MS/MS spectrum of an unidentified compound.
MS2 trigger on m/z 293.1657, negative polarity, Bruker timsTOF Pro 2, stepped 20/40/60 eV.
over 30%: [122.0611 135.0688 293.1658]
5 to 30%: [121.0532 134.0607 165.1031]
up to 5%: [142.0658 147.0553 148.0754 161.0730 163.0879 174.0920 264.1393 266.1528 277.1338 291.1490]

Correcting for [M-H]-, the parent compound comes out at 293.1657 + 1.0073 = 294.1730 Da.
Entry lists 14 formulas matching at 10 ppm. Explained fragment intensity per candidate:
C9H20F2N8O +0.6 ppm, 93%
C19H22N2O -0.8 ppm, 95%
C11H24ClFN6 -1.8 ppm, 92%
C16H23FN2O2 -4.7 ppm, 93%
C13H27ClN2O3 +6.6 ppm, 61%
Assigned: C19H22N2O; ppm error -0.8; rings + double bonds 10.
Diagnostic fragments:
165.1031 C9H13N2O-, loss of C10H8
135.0688 C8H9NO-, loss of C11H12N
134.0607 C8H8NO-, loss of C11H13N
122.0611 C7H8NO-, loss of C12H13N
121.0532 C7H7NO-, loss of C12H14N
Bond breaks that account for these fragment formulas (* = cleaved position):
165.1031 *NCc1ncc(C)c(OC)c1C
135.0688 *c1ncc(C)c(OC)c1C
134.0607 *c1ncc(C)c(OC)c1C
Confirmed: n1cc(C)c(OC)c(C)c1CNC(CC#C)c1ccccc1 (C19H22N2O).
